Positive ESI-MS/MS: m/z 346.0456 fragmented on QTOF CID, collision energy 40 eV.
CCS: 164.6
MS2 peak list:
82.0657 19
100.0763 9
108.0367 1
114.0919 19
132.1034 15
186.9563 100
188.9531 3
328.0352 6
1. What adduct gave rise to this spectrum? [M+H]+
2. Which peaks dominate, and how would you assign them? 328.0352 C14H16BrFNO2+, 186.9563 C7H5BrF+, 132.1034 C6H14NO2+, 114.0919 C6H12NO+, 100.0763 C5H10NO+, 82.0657 C5H8N+
3. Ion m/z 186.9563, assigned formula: C7H5BrF+
4. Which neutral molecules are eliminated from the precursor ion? H2O (water) to 328.0352
5. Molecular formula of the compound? C14H17BrFNO3
6. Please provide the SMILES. COC1CC(CO)N(C(=O)Cc2cc(F)ccc2Br)C1
